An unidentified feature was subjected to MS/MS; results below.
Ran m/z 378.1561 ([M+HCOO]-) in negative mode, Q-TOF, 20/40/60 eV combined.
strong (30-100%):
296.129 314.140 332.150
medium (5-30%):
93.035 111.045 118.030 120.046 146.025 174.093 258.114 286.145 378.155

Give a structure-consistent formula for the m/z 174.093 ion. C11H12NO-
Parent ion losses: CH2O2 (formic acid from the adduct) to 332.150
Molecular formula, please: C18H23NO5
double_bond_equivalents: 8
Connectivity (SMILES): CC1(C)CC(NC(=O)C2=CC(O)C(O)C(O)C2)c2ccccc2O1
